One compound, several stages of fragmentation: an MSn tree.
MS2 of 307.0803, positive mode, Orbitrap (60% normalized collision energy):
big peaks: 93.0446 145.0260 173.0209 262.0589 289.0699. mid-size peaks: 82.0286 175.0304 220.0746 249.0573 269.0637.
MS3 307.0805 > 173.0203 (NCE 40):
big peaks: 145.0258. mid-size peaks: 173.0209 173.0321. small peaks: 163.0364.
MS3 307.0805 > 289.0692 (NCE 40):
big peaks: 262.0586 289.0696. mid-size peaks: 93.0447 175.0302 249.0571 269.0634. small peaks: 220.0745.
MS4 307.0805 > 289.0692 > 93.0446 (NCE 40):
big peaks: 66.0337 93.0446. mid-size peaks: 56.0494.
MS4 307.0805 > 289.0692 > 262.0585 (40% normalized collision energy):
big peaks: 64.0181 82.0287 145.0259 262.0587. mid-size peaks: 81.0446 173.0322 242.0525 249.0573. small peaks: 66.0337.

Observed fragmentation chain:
C14H10F3N4O+ -(C6H6N4)-> C8H4F3O+
C14H10F3N4O+ -(H2O)-> C14H8F3N4+ -(CHN)-> C13H7F3N3+
1. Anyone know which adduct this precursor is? [M+H]+
2. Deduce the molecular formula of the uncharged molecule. C14H9F3N4O
3. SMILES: O=C(Nc1cccn2cnnc12)c1cccc(C(F)(F)F)c1
4. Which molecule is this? N-{[1,2,4]TRIAZOLO[4,3-A]PYRIDIN-8-YL}-3-(TRIFLUOROMETHYL)BENZAMIDE
